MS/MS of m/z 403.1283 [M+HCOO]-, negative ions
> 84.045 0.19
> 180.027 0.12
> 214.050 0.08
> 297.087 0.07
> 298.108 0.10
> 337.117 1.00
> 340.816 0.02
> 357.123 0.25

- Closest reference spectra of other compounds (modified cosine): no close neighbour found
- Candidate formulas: C17H18F4N2O2 (-1.0 ppm), C18H14N8O (+2.9 ppm), C12H16F2N8O3 (-3.5 ppm), C10H24ClN6O4P (+4.4 ppm), C10H21ClF2N8S (+9.6 ppm); 88 CHNOPSFCl formulas within 10 ppm
- Which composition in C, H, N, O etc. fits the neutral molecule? C17H18F4N2O2
- Fragmentation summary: 357.123 C17H17F4N2O2-; 337.117 C17H16F3N2O2-; 180.027 C9H4F2NO-; 84.045 C4H6NO-
- Neutral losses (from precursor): CH2O2 (formic acid from the adduct) to 357.123
- Assigned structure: O=C(NC1CCN(C(=O)c2ccc(F)c(C(F)(F)F)c2)CC1)C1CC1
- Instrument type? Bruker timsTOF Pro 2
- Energy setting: 40 eV
- Collision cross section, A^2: 193.1
